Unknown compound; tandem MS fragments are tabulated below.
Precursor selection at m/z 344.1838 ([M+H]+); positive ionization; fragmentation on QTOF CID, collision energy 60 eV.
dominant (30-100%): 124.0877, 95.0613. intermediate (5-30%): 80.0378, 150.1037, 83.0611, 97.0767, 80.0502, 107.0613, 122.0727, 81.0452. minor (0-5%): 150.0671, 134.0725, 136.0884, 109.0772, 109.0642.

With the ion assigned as [M+H]+, the free molecule has mass 344.1838 - 1.0073 = 343.1765.
10 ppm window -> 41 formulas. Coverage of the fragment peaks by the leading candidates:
C13H22FN7O3 -0.9 ppm, 100%
C16H21N7O2 +2.5 ppm, 100%
C15H25N3O6 +6.4 ppm, 100%
In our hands C16H21N7O2 and C15H25N3O6 covered the product ions equally; we went with C16H21N7O2 (+2.5 ppm, RDBE 10).
How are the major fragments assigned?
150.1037 C8H12N3+, loss of C8H10N4O2
124.0877 C6H10N3+, loss of C10H12N4O2
95.0613 C5H7N2+, loss of C11H15N5O2
83.0611 C4H7N2+, loss of C12H15N5O2
80.0378 C4H4N2+, loss of C12H18N5O2
Structural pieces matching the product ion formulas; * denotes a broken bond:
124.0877 *c1cnc(N(C)C)cn1
95.0613 *c1cc(C)nn1C
Answer: C16H21N7O2, Cc1cc(N2CCC(NC(=O)c3cnc(N(C)C)cn3)C2=O)n(C)n1
